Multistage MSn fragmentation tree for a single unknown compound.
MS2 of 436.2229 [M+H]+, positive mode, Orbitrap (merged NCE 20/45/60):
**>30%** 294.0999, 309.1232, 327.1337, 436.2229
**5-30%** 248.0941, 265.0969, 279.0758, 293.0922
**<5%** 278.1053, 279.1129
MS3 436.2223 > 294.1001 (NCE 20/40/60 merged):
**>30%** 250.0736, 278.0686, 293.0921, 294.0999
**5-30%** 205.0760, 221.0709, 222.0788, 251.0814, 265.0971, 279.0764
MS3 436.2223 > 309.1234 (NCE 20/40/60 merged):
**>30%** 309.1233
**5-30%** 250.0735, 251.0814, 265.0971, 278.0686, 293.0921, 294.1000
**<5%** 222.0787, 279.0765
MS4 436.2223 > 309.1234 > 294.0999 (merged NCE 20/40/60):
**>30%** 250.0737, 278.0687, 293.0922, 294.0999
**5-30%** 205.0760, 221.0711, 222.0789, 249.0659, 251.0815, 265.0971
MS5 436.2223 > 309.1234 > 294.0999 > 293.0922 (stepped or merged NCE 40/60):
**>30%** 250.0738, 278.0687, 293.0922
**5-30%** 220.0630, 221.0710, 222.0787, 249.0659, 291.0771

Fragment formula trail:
C25H30N3O4+ -(C8H16NO)-> C17H14N2O3+
C25H30N3O4+ -(C7H13NO)-> C18H17N2O3+ -(CH3)-> C17H14N2O3+ -(H)-> C17H13N2O3+
Which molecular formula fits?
C25H29N3O4
Molecule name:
6,7-DIMETHOXY-N-(4-METHOXYPHENYL)-2-(3-METHYLPIPERIDINE-1-CARBONYL)QUINOLIN-4-AMINE
Deduced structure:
COc1ccc(Nc2cc(C(=O)N3CCCC(C)C3)nc3cc(OC)c(OC)cc23)cc1
